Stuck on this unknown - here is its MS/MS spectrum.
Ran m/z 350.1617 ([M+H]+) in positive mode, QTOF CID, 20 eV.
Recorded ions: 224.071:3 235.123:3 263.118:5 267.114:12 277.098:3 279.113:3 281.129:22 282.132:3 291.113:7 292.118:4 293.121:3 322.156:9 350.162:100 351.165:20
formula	C19H19N5O2
smiles	CCN1CC(=Cc2cnnn2C)c2nc3ccccc3c(C(=O)O)c2C1
